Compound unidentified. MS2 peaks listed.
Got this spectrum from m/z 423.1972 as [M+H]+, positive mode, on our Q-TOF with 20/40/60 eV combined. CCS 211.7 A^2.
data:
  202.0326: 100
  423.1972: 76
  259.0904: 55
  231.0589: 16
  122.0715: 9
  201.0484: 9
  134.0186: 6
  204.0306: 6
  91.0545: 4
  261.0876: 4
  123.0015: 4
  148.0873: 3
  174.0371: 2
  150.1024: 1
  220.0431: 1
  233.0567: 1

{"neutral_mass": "422.1889", "diagnostic_ions": "91.0545 = benzyl/tropylium", "formula": "C22H26N6OS", "groups": "amide, tertiary amine, aniline nitrogen, benzene ring, piperazine, thiazole, pyrimidine", "smiles": "O=C(NCCCN1CCN(c2ncccn2)CC1)c1csc(Cc2ccccc2)n1"}
